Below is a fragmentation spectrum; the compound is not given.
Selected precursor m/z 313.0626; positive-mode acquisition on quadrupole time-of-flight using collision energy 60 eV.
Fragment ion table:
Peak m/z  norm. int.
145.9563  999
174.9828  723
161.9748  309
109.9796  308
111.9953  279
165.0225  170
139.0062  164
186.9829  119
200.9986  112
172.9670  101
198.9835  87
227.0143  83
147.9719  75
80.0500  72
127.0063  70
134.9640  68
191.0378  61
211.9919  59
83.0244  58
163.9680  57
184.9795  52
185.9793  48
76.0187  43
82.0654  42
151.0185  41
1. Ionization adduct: [M+H]+
2. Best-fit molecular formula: C13H14Cl2N4O
3. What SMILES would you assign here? Cc1noc(C2CCN(c3ncc(Cl)cc3Cl)CC2)n1
